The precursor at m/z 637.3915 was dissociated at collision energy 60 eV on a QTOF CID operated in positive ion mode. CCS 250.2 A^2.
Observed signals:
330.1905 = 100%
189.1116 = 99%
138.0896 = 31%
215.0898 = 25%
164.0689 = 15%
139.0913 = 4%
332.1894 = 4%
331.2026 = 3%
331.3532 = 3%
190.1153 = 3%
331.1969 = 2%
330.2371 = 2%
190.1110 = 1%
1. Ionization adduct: [2M+Na]+
2. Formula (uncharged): C15H25N5O2
3. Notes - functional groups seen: alcohol, urea, pyrimidine
4. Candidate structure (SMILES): C1(O)(CCNC(=O)NCc2cc(C)nc(N(C)C)n2)CCC1
